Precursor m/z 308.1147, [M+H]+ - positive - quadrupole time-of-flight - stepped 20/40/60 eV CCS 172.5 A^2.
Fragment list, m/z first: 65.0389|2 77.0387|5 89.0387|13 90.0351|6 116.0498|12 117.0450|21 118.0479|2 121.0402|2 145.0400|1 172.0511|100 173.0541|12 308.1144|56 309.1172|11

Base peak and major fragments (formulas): 172.0511 C9H6N3O+; 117.0450 C7H5N2+; 90.0351 C6H4N+. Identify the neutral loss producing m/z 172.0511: C7H8N2O. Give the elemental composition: C16H13N5O2. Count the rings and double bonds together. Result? 13. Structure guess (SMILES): O=C(c1cnn(-c2ccccc2)n1)N1CCOc2ncccc21.
